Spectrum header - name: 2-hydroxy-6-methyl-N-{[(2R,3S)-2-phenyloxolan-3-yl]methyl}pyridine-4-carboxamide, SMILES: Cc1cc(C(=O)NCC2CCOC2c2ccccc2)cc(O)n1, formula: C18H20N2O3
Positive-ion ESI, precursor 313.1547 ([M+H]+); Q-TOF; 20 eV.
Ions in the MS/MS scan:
|m/z|intensité|attribution|
|---:|---:|---:|
|122.0604|4|C7H8NO+|
|136.0399|63|C7H6NO2+|
|143.0859|12|C11H11+|
|153.0666|28|C7H9N2O2+|
|159.0807|2|C11H11O+|
|161.0959|6|C11H13O+|
|165.0666|100|C8H9N2O2+|
|313.1551|45|C18H21N2O3+|
